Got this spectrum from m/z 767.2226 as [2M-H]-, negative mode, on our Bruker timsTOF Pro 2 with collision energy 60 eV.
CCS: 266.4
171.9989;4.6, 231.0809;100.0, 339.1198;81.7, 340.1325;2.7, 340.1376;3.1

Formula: C17H21FN2O5S
Precursor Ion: C34H41F2N4O10S2-
Groups: carboxylic acid, lactam, sulfonamide, benzene ring, piperidine, aryl fluoride
Smiles: Cc1cc(C(=O)O)c(F)c(S(=O)(=O)N2CCC3(CCN(C)C3=O)CC2)c1
